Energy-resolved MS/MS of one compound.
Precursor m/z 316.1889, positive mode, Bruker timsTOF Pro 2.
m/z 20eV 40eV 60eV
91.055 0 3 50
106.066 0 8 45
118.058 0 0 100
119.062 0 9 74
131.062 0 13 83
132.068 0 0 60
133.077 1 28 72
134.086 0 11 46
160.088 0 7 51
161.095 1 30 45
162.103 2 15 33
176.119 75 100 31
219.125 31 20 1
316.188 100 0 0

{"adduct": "[M+H]+", "fragments": "219.125 C11H15N4O+, 176.119 C10H14N3+, 162.103 C9H12N3+, 160.088 C9H10N3+, 134.086 C8H10N2+, 133.077 C8H9N2+, 132.068 C8H8N2+, 131.062 C8H7N2+", "formula": "C15H21N7O", "smiles": "CCn1nncc1C(=O)N1CCCC1c1ccc(N(C)C)nn1", "name": "6-[1-(1-ethyl-1H-1,2,3-triazole-5-carbonyl)pyrrolidin-2-yl]-N,N-dimethylpyridazin-3-amine"}
